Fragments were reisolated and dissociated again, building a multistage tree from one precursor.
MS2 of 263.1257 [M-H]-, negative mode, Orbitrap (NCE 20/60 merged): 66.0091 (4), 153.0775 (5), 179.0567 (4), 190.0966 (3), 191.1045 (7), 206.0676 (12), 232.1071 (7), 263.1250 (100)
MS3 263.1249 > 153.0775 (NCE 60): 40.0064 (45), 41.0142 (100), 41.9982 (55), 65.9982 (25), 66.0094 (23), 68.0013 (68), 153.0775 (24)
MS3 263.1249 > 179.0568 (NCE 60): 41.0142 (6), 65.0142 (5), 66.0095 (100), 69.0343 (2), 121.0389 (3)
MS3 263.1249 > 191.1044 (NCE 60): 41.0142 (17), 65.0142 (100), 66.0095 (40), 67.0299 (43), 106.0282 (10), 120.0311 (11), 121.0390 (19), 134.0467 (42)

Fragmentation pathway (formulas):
C11H15N6O2- -(C5H6N2O)-> C6H9N4O-
C11H15N6O2- -(C4H8N2)-> C7H7N4O2-
C11H15N6O2- -(C3H4O2)-> C8H11N6-
Write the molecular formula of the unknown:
C11H16N6O2
Output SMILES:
O(C)Cc1cc(=O)n2[nH]c(N3CCNCC3)nc2n1
